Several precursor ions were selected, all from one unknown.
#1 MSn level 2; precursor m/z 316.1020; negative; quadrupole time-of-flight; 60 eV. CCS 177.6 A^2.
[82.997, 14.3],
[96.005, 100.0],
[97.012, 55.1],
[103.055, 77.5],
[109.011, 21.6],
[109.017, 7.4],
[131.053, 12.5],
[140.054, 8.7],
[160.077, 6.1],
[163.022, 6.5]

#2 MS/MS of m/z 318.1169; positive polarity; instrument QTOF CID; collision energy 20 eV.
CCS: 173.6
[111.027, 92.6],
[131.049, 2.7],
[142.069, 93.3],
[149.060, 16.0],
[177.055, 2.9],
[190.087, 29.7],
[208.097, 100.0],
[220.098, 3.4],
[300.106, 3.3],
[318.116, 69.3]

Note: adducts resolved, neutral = 317.1093 from 316.1020 as [M-H]-, 317.1096 from 318.1169 as [M+H]+.
formula	C17H19NO3S
fragments	from the [M+H]+ precursor, 208.097 C11H14NO3+; 190.087 C11H12NO2+; 149.060 C9H9O2+; 142.069 C7H12NS+; 111.027 C6H7S+
name	4-(2-{methyl[2-(thiophen-2-yl)ethyl]carbamoyl}ethyl)benzoic acid
smiles	CN(CCc1cccs1)C(=O)CCc1ccc(C(=O)O)cc1
